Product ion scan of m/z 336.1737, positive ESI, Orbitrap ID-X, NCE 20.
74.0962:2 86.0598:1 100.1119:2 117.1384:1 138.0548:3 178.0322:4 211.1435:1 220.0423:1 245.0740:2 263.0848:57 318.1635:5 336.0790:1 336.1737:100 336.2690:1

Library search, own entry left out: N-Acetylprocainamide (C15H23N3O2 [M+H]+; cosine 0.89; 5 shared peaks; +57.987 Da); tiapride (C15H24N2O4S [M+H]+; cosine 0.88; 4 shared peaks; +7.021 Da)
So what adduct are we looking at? [M+H]+
Provide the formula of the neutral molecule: C17H25N3O2S
Interpreted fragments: 318.1635 C17H24N3OS+; 263.0848 C13H15N2O2S+; 178.0322 C9H8NOS+
What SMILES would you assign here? CCN(CC)CCNC(=O)CC1CSc2ccccc2NC1=O
